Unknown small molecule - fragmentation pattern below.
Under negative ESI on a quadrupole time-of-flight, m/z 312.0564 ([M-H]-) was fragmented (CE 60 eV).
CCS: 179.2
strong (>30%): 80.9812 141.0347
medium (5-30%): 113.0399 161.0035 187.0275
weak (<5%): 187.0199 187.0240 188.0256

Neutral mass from [M-H]-: 312.0564 + 1.0073 = 313.0637 Da.
Accurate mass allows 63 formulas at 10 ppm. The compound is C14H11N5O2S (+1.1 ppm, 12 rings plus double bonds).
Reading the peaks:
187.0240 C11H7OS-, loss of C3H3N5O
80.9812 C4HS-, loss of C10H9N5O2
Structural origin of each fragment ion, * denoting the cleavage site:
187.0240 *c1cc2c(s1)-c1ccccc1OC2
Conclusion: N-[(1H-1,2,3,4-tetrazol-5-yl)methyl]-4H-thieno[3,2-c]chromene-2-carboxamide, C14H11N5O2S, O=C(NCc1nnn[nH]1)c1cc2c(s1)-c1ccccc1OC2.
